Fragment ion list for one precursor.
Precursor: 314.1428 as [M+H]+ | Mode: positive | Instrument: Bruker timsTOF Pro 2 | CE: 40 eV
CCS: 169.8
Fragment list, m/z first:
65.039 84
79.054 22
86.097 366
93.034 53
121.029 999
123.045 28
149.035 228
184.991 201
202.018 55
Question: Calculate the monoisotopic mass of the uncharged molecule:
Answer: 313.1348
Question: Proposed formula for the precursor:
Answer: C15H24NO4S+
Question: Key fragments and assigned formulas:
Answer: 202.018 C7H8NO4S+; 184.991 C7H5O4S+; 121.029 C7H5O2+; 86.097 C5H12N+; 65.039 C5H5+
Question: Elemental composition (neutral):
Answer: C15H23NO4S
Question: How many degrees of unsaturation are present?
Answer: 5
Question: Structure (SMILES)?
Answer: CC(C)CN(CC(C)C)S(=O)(=O)c1ccc(C(=O)O)cc1
